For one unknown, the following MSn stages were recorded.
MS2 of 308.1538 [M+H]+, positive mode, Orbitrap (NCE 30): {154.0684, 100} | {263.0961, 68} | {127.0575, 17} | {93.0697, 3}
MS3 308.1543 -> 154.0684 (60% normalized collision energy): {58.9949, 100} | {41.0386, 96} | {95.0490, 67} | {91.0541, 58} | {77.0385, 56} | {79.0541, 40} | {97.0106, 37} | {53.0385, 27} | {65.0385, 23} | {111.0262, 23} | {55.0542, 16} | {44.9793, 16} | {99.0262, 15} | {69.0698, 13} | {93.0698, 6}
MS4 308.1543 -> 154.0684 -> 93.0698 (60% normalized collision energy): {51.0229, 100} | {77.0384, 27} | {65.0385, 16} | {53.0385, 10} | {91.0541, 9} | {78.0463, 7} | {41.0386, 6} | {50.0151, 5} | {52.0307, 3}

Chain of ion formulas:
C14H22N5OS+ -(C6H10N4O)-> C8H12NS+ -(CH3NS)-> C7H9+
- Provide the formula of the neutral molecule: C14H21N5OS
- Report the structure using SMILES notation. CN(C)C(=O)c1cn[nH]c1NCc1ncc(C(C)(C)C)s1
